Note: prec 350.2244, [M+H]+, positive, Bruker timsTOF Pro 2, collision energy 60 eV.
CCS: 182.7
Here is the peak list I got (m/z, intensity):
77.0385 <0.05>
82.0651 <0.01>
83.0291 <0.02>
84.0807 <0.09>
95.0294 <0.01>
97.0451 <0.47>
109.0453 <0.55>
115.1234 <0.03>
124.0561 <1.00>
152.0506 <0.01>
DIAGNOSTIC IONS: 109.0453 = fluorobenzyl; 77.0385 = phenyl
FORMULA: C19H28FN3O2
GROUPS: amide; tertiary amine; benzene ring; pyrrolidine; aryl fluoride
SMILES: CCCCC(=O)N1CCC(CN(C)C(C(N)=O)c2ccc(F)cc2)C1
